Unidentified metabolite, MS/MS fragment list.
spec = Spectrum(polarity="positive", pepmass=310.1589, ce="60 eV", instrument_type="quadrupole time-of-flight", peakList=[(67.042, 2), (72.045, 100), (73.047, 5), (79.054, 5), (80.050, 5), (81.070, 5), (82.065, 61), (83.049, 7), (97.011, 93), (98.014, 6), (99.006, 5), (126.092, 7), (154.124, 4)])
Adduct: [M+H]+. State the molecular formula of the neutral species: C15H23N3O2S. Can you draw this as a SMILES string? CN(C)C(=O)CC1CCN(C(=O)NCc2ccsc2)CC1. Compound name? 4-[(dimethylcarbamoyl)methyl]-N-[(thiophen-3-yl)methyl]piperidine-1-carboxamide.
